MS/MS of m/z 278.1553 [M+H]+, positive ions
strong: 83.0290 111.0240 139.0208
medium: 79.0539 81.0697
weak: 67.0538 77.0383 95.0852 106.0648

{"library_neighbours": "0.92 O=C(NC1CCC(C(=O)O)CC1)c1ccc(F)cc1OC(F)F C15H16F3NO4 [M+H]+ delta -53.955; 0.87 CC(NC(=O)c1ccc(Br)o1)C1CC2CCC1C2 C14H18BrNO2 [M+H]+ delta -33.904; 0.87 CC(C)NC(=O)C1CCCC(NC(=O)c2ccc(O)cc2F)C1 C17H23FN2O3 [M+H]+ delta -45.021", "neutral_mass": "277.1478", "formula": "C16H20FNO2", "smiles": "O=C(NC1CC1C1CCCCC1)c1ccc(O)c(F)c1", "instrument": "Bruker timsTOF Pro 2", "collision_energy": "60 eV", "ccs": "166.5"}
